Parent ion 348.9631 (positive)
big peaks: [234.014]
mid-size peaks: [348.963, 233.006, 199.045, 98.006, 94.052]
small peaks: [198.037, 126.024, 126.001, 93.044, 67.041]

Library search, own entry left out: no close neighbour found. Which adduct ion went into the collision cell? [M+H]+. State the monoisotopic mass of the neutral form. 347.9561. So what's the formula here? C12H10Cl2N2O2S2. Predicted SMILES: Cc1cc(Cl)c(Sc2ccncc2S(N)(=O)=O)c(Cl)c1. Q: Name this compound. 4-[(2,6-dichloro-4-methylphenyl)sulfanyl]-3-pyridinesulfonamide. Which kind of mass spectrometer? Orbitrap ID-X. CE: 60% (normalized).
